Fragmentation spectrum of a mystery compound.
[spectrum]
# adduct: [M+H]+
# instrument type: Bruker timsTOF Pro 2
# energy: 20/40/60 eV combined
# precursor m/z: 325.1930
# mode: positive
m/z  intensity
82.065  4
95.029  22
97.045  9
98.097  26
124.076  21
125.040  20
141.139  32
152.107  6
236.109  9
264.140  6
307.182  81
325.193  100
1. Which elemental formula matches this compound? C17H25FN2O3
2. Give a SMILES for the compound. CC(C)(O)CN1CCN(C(=O)CCOc2cccc(F)c2)CC1
